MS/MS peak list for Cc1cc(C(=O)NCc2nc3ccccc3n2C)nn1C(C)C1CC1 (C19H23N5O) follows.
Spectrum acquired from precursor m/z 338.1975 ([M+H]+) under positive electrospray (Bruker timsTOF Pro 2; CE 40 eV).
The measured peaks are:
69.0710 [0.03]
109.0403 [0.13]
145.0766 [1.00]
162.1033 [0.05]
177.1030 [0.04]
270.1355 [0.04]
CCS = 190.1
